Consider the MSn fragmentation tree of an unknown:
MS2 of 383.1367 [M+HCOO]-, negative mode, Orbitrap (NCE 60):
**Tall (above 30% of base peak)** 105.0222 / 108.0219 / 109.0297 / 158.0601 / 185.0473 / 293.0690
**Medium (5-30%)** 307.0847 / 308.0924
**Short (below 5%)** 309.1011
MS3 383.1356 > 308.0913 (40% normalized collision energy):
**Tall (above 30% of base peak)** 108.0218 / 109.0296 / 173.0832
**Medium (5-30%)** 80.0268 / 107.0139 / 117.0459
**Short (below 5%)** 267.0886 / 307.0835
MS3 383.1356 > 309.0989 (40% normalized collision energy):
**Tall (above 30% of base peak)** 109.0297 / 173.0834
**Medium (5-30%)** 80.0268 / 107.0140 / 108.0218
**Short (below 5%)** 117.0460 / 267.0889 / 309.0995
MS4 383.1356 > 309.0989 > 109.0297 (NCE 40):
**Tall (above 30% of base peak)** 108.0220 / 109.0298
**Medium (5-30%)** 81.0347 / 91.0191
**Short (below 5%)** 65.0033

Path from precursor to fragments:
C19H19N4O5- -(C3H6O2)-> C16H13N4O3-
FORMULA: C18H18N4O3
SMILES: CCOc1ccc(C(=O)Nc2cccc(-c3ncn[nH]3)c2)cc1OC
